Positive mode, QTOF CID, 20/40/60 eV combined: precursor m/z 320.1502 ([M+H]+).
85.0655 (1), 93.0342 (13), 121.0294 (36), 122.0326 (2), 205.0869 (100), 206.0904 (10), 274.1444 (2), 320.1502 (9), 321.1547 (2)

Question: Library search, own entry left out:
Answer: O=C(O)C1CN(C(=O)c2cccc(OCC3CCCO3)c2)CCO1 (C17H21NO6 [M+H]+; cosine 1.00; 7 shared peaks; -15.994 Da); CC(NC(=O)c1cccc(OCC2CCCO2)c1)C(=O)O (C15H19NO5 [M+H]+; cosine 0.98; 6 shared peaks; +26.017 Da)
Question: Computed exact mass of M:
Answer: 319.1420
Question: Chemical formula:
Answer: C17H21NO5
Question: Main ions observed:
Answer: 205.0869 C12H13O3+; 121.0294 C7H5O2+; 93.0342 C6H5O+
Question: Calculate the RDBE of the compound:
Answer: 8
Question: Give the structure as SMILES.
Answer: O(CC1CCCO1)c1cccc(C(=O)N2CCCC2C(=O)O)c1
